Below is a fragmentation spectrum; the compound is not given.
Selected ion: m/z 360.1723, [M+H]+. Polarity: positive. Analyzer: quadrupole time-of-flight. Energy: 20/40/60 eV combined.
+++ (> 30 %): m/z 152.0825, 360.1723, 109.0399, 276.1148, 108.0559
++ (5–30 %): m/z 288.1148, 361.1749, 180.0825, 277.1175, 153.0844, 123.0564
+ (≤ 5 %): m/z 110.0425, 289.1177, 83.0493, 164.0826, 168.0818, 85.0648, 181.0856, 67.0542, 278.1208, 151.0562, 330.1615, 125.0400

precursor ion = C19H23FN3O3+
formula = C19H22FN3O3
rdbe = 10
groups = amide, benzene ring, pyrazole, aryl fluoride
smiles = Cc1cn(C2CCOCC2)nc1C(=O)N1CCOc2ccc(F)cc2C1
